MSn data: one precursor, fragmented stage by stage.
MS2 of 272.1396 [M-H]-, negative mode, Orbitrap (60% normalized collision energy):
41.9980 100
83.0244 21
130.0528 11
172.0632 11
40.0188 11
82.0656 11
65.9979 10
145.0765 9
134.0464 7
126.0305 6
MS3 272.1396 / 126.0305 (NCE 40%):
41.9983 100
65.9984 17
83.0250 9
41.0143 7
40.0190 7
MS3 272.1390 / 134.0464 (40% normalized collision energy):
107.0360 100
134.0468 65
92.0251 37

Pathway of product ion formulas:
C15H18N3O2-, minus C11H14 gives C4H4N3O2-
{"formula": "C15H19N3O2", "smiles": "c1c(NC(C)c2ccccc2)[nH]c(=O)n(C(C)C)c1=O", "name": "Mavacamten"}
